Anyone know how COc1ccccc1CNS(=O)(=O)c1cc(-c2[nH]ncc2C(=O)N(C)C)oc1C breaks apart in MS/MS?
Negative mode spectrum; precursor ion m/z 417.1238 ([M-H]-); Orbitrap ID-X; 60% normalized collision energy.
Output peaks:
61.970 / 20
63.962 / 41
64.970 / 50
79.981 / 100
161.059 / 10
172.027 / 14
176.082 / 11
232.109 / 11
